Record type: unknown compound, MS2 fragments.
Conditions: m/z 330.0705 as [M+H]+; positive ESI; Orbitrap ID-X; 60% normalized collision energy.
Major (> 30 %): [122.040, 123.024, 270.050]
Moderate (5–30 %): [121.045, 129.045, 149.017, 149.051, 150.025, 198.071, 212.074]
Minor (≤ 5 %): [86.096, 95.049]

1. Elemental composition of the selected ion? C16H13FN3O2S+
2. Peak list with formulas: 270.050 C14H9FN3S+, 129.045 C8H5N2+
3. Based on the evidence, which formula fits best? C16H12FN3O2S
4. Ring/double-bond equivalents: 12
5. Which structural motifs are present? carboxylic acid, thioether, benzene ring, aryl fluoride
6. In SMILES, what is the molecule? O=C(O)CSc1nnc(-c2ccc(F)cc2)n1-c1ccccc1
